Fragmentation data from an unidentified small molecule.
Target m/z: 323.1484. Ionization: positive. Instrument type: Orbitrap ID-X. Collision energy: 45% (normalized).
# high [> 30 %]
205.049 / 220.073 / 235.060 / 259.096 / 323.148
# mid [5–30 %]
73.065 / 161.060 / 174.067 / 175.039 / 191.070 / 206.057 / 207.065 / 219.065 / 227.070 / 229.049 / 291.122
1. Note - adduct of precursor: [M+H]+
2. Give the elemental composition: C17H22O6
3. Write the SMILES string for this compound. COc1cc2oc(=O)ccc2c(OC)c1CC(O)C(C)(C)OC
4. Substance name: 6-[(2S)-2-hydroxy-3-methoxy-3-methylbutyl]-5,7-dimethoxychromen-2-one
